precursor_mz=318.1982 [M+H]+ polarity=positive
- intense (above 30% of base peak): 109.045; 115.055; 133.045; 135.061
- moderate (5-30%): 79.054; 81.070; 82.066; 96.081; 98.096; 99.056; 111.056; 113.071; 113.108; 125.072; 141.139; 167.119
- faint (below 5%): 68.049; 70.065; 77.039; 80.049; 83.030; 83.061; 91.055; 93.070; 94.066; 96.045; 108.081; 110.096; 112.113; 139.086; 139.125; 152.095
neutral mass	317.1903
formula	C18H24FN3O
fragments	135.061 C9H8F+, 133.045 C9H6F+, 115.055 C9H7+, 111.056 C5H7N2O+, 109.045 C7H6F+, 98.096 C6H12N+, 96.081 C6H10N+, 81.070 C6H9+
diagnostic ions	109.045 = fluorobenzyl
rdbe	8
groups	tertiary amine, urea, benzene ring, pyrrolidine, aryl fluoride
smiles	CN1C2CCC1CN(C(=O)NC1CCc3c(F)cccc31)CC2
instrument	Bruker timsTOF Pro 2
collision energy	60 eV
ccs	175.9
